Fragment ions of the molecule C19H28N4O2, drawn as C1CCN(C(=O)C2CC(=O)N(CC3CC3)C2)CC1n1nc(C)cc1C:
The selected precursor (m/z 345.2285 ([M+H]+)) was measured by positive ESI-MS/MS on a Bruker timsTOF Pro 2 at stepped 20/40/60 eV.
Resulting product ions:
30-100%: 84.0813 [C5H10N+],345.2293 [C19H29N4O2+] | 5-30%: 138.0920 [C8H12NO+],166.0869 [C9H12NO2+],178.0872 [C10H12NO2+],195.1135 [C10H15N2O2+],249.1607 [C14H21N2O2+],262.1555 [C14H20N3O2+],274.1557 [C15H20N3O2+],291.1822 [C15H23N4O2+] | 0-5%: 234.1602 [C13H20N3O+]
